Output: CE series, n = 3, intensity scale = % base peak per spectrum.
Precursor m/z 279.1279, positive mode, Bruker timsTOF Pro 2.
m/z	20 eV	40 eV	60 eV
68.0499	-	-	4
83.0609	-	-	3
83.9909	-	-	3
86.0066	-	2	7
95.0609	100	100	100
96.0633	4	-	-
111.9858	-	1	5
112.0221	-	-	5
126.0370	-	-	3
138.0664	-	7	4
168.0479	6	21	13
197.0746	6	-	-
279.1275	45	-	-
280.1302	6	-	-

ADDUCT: [M+H]+
FORMULA: C13H18N4OS
NAME: 2-tert-butyl-N-[(1-methyl-1H-pyrazol-5-yl)methyl]-1,3-thiazole-4-carboxamide
SMILES: Cn1nccc1CNC(=O)c1csc(C(C)(C)C)n1
